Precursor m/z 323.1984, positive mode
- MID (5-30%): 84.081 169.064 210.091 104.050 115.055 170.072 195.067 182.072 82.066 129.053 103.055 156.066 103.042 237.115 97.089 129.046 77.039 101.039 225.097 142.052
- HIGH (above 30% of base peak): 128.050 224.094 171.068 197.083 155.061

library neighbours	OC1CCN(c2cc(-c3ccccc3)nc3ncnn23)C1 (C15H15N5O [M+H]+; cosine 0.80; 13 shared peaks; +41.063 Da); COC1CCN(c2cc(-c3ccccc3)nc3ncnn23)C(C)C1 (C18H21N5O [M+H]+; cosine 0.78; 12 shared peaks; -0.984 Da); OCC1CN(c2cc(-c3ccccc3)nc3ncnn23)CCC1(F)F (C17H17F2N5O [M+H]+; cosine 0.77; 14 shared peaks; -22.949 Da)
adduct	[M+H]+
candidate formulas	C18H22N6 (+1.6 ppm), C14H27FN2O5 (+2.2 ppm), C14H30N2O4S (-4.7 ppm); 24 CHNOPSFCl formulas within 10 ppm
formula	C18H22N6
fragments	237.115 C14H13N4+, 224.094 C12H10N5+, 197.083 C11H9N4+, 195.067 C11H7N4+, 171.068 C9H7N4+, 97.089 C6H11N+, 84.081 C5H10N+, 82.066 C5H8N+
rdbe	11
smiles	CN(C)CC1CCCN1c1cc(-c2ccccc2)nc2ncnn12
instrument	Bruker timsTOF Pro 2
collision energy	60 eV
ccs	175.4
